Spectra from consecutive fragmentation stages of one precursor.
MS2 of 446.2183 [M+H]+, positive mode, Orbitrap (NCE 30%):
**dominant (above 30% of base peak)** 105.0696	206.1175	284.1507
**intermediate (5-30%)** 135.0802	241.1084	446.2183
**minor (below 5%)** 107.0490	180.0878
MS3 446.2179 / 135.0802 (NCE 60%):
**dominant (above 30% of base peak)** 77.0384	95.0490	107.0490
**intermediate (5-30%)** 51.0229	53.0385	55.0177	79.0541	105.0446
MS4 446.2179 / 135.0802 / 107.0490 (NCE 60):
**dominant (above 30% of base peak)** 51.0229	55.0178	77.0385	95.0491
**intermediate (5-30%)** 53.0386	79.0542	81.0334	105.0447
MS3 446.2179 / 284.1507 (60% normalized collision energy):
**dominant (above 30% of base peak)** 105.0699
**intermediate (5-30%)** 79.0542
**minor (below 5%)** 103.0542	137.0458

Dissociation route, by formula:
C25H28N5O3+, minus C16H17N5O2 gives C9H11O+, minus C2H4 gives C7H7O+
C25H28N5O3+, minus C10H10O2 gives C15H18N5O+
FORMULA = C25H27N5O3
SMILES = c1cc(OCC)ccc1CC(=O)NCCn1ncc2c(=O)n(Cc3ccccc3C)cnc21
